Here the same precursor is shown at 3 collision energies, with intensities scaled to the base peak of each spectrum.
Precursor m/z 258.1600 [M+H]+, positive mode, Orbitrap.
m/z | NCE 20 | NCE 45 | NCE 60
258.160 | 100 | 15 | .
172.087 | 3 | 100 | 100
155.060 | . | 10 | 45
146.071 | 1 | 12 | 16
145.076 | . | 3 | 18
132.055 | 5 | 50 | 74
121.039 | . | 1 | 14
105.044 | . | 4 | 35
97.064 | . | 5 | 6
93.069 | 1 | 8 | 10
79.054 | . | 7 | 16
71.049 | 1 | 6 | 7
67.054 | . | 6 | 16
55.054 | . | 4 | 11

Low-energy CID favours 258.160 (C15H20N3O+), whereas high-energy CID favours 172.087 (C10H10N3+).
1. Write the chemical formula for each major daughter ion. 172.087 C10H10N3+, 155.060 C10H7N2+, 146.071 C8H8N3+, 145.076 C9H9N2+, 132.055 C7H6N3+, 105.044 C6H5N2+, 93.069 C7H9+, 79.054 C6H7+
2. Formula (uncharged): C15H19N3O
3. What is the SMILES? N#Cc1cccnc1N1CCCC1C1CCCOC1
